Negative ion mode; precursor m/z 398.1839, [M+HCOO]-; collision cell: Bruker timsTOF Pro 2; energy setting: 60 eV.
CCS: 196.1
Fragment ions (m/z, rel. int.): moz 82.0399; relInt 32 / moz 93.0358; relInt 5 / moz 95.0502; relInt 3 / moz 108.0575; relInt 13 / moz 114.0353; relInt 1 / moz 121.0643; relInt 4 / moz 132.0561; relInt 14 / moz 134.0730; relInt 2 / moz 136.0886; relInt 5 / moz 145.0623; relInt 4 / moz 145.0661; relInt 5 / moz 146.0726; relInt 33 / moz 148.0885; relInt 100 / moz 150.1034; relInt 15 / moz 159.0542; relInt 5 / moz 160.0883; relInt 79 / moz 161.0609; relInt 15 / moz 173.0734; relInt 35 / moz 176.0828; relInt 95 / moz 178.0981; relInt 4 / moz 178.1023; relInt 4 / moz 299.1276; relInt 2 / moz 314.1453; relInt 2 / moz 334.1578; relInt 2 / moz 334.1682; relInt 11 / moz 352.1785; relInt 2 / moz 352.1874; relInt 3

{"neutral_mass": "353.1852", "precursor_ion": "C20H24N5O4-", "fragments": "176.0828 C9H10N3O-; 173.0734 C10H9N2O-; 160.0883 C9H10N3-; 150.1034 C8H12N3-; 148.0885 C8H10N3-; 146.0726 C8H8N3-; 132.0561 C7H6N3-; 82.0399 C3H4N3-", "formula": "C19H23N5O2", "rdbe": "11", "groups": "amide; alcohol; benzene ring; indole", "smiles": "Cc1nnc(C2CC(O)C(CNC(=O)c3ccc4ccn(C)c4c3)C2)[nH]1"}
